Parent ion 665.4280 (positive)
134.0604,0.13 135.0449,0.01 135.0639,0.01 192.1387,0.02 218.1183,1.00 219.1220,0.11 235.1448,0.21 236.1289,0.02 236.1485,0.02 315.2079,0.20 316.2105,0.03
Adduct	[2M+H]+
Formula	C19H28N2O3
Precursor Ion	C38H57N4O6+
Fragments	315.2079 C19H27N2O2+; 235.1448 C13H19N2O2+; 218.1183 C13H16NO2+; 134.0604 C8H8NO+
Smiles	Cc1cc(C(=O)NCCC2(O)CCC2)ccc1NC(=O)CC(C)C
Instrument	Bruker timsTOF Pro 2
Collision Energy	60 eV
Ccs	257.5
